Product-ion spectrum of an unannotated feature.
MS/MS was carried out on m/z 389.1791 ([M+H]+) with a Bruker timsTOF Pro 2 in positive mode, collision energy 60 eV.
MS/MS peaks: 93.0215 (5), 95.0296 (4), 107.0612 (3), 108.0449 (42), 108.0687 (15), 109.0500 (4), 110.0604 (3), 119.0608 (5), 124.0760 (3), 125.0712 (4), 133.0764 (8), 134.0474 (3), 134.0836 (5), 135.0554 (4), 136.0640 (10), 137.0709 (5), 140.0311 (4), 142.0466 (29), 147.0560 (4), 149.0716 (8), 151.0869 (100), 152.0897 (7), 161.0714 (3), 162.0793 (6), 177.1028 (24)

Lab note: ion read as [M+H]+, so M = 389.1791 - 1.0073 = 388.1718 Da.
102 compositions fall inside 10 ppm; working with C20H22F2N4O2 (+1.9 ppm; RDBE 11).
Major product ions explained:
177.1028 C10H13N2O+, loss of C10H10F2N2O
151.0869 C8H11N2O+, loss of C12H12F2N2O
142.0466 C7H6F2N+, loss of C13H17N3O2
108.0687 C6H8N2+, loss of C14H15F2N2O2
108.0449 C6H6NO+, loss of C14H17F2N3O
Matched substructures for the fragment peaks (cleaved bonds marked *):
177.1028 *CCN(CC*)c1cc(OC)ccn1
142.0466 *CN(*)c1c(F)cccc1F
108.0449 *c1cc(OC)ccn1
Spectrum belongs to 1-(2,6-difluorophenyl)-3-[4-(4-methoxypyridin-2-yl)piperazin-1-yl]pyrrolidin-2-one (C20H22F2N4O2); structure given as COc1ccnc(N2CCN(C3CCN(c4c(F)cccc4F)C3=O)CC2)c1.
Exact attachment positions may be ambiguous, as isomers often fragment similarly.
